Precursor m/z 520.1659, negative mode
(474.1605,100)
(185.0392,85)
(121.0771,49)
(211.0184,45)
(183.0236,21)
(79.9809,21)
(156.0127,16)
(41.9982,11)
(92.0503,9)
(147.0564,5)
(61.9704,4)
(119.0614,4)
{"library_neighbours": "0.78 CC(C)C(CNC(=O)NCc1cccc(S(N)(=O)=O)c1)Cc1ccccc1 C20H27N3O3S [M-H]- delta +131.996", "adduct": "[M+HCOO]-", "candidate_formulas": "C25H25N5O3S (-0.2 ppm), C19H26N9O2PS (+1.9 ppm), C18H36ClFN3O2PS2 (+3.8 ppm), C22H27Cl2N7O (+4.8 ppm); 128 CHNOPSFCl formulas within 5 ppm", "formula": "C25H25N5O3S", "fragments": "474.1605 C25H24N5O3S-, 211.0184 C8H7N2O3S-, 185.0392 C7H9N2O2S-, 183.0236 C7H7N2O2S-, 121.0771 C7H9N2-", "rdbe": "16", "smiles": "NS(=O)(=O)c1cccc(CNC(=O)NCc2cn(Cc3ccccc3)nc2-c2ccccc2)c1", "instrument": "Orbitrap ID-X, MSn scans merged into one pseudo-MS2", "collision_energy": "NCE 15/20/40/60 merged"}
